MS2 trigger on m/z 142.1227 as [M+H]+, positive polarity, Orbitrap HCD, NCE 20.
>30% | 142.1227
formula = C8H15NO
